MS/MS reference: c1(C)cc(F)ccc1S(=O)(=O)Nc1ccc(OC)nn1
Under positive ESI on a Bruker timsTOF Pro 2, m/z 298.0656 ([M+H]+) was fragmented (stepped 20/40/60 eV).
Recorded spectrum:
# >30%
298.066 124.051 109.045
# 5-30%
173.007 125.059 96.056 83.029
# <5%
220.024
Collision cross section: 162.4
